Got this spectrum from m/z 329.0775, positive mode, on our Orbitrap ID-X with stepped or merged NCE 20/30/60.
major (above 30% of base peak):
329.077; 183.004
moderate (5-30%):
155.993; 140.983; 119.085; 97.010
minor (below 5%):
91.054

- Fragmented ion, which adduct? [M+H]+
- Note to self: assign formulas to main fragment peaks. 183.004 C7H7N2S2+, 119.085 C9H11+
- MolecularFormula: C17H16N2OS2
- Index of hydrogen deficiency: 11
- Deduced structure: C(=O)(Cc1ccc(C)cc1C)Nc1nc(-c2cccs2)cs1
